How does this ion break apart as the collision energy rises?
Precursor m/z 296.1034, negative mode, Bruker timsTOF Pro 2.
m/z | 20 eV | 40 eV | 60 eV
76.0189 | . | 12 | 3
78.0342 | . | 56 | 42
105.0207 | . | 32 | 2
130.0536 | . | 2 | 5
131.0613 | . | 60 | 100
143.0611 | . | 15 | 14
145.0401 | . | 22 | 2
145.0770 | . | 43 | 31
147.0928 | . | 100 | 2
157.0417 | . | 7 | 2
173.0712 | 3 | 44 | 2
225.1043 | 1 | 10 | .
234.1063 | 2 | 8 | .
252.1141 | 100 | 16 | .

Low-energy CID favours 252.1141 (C15H14N3O-), whereas high-energy CID favours 131.0613 (C8H7N2-).
{"adduct": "[M-H]-", "fragments": "252.1141 C15H14N3O-; 173.0712 C10H9N2O-; 147.0928 C9H11N2-; 145.0770 C9H9N2-; 145.0401 C8H5N2O-; 143.0611 C9H7N2-; 131.0613 C8H7N2-; 105.0207 C6H3NO-", "formula": "C16H15N3O3", "smiles": "Cc1ccnc(NC(=O)c2cccc(C(=O)O)n2)c1C1CC1"}
